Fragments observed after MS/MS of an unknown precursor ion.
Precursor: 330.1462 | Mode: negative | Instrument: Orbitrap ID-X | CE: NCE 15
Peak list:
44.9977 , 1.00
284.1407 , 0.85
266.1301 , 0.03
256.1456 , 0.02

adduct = [M+HCOO]-
precursor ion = C17H20N3O4-
fragments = 284.1407 C16H18N3O2-
formula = C16H19N3O2
rdbe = 9
groups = amide, alcohol, benzene ring, pyrazole
smiles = CCc1nn(C)cc1C(=O)NC1c2ccccc2CC1O
